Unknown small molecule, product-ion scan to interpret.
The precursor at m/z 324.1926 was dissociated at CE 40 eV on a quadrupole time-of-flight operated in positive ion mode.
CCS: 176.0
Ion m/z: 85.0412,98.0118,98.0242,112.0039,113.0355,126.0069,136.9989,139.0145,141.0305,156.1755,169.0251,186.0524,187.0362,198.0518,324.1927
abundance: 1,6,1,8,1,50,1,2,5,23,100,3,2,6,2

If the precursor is [M+H]+, then M = 324.1926 - 1.0073 = 323.1853 Da.
Tolerance 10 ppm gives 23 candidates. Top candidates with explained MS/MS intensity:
C16H25N3O4 +2.5 ppm, 98%
C14H27F2N3OS +3.2 ppm, 95%
C11H26ClN7O2 +5.2 ppm, 97%
C16H25N3O4 explains the most fragment signal, so it is taken as the formula (+2.5 ppm, 6 rings plus double bonds).
Candidate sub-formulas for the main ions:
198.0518 C7H8N3O4+, loss of C9H18
169.0251 C6H5N2O4+, loss of C10H21N
156.1755 C10H22N+, loss of C6H4N2O4
141.0305 C5H5N2O3+, loss of C11H21NO
126.0069 C4H2N2O3+, loss of C12H24NO
112.0039 C4H2NO3+, loss of C12H24N2O
98.0118 C3H2N2O2+, loss of C13H24NO2
Fragment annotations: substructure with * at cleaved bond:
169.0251 *C(=O)c1[nH]c(=O)[nH]c(=O)c1OC
156.1755 *N1CCC(C)(C)CC(C)(C)C1
141.0305 *c1[nH]c(=O)[nH]c(=O)c1OC
126.0069 *Oc1c(*)[nH]c(=O)[nH]c1=O
Pretty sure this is 5-methoxy-6-(3,3,5,5-tetramethylazepane-1-carbonyl)-1,2,3,4-tetrahydropyrimidine-2,4-dione, C16H25N3O4, SMILES COc1c(C(=O)N2CCC(C)(C)CC(C)(C)C2)[nH]c(=O)[nH]c1=O.
